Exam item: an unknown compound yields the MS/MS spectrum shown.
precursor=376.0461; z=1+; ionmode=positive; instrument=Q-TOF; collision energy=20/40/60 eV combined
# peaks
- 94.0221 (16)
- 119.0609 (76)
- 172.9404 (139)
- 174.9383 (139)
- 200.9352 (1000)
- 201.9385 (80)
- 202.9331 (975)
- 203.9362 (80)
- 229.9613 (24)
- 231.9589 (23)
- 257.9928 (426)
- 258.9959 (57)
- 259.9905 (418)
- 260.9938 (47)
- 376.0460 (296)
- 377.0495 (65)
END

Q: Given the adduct [M+H]+, what is the neutral mass? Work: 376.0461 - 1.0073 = 375.0388 Da.
The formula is C17H15BrFN3O (+1.5 ppm, RDBE 11).
Can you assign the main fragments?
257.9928 C10H10BrFNO+, loss of C7H6N2
200.9352 C7H3BrFO+, loss of C10H13N3
172.9404 C6H3BrF+, loss of C11H13N3O
119.0609 C7H7N2+, loss of C10H9BrFNO
Suggested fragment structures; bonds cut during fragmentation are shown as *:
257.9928 *CCCNC(=O)c1cc(F)ccc1Br
200.9352 *C(=O)c1cc(F)ccc1Br
172.9404 *c1cc(F)ccc1Br
119.0609 *n1cnc2ccccc21
Result: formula C17H15BrFN3O, SMILES O=C(NCCCn1cnc2ccccc21)c1cc(F)ccc1Br
